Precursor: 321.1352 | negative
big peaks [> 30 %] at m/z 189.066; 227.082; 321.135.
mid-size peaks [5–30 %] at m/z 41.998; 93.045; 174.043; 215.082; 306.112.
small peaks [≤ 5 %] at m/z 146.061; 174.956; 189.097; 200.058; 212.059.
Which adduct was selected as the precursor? [M-H]-. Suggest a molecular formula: C18H18N4O2. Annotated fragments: 227.082 C13H11N2O2-, 189.066 C10H9N2O2-, 174.043 C9H6N2O2-, 93.045 C5H5N2-, 41.998 CNO-. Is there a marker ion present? 41.998 = cyanate. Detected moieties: amide; methoxy; benzene ring; pyridine; indole. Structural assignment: COc1ccc2cc(C(=O)NC3CN(c4ccccn4)C3)[nH]c2c1. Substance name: 6-methoxy-N-[1-(pyridin-2-yl)azetidin-3-yl]-1H-indole-2-carboxamide. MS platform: Orbitrap ID-X. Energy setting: 20% (normalized).
